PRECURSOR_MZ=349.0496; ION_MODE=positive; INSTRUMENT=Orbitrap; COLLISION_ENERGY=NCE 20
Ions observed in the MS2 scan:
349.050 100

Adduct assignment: [M+H]+. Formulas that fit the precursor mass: C8H18ClN4O5PS (-0.2 ppm), C12H14Cl2F4N2O (+1.1 ppm), C17H14Cl2N2O2 (-2.6 ppm), C12H10F6O5 (-2.6 ppm), C18H9ClN4O2 (+2.6 ppm); 65 CHNOPSFCl formulas within 5 ppm. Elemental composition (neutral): C17H14Cl2N2O2. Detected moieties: amide; lactam; benzene ring; aryl chloride. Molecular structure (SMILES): O=C(Nc1ccc(N2CCCC2=O)cc1)c1ccc(Cl)c(Cl)c1. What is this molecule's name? 3,4-dichloro-N-[4-(2-oxo-1-pyrrolidinyl)phenyl]benzamide.
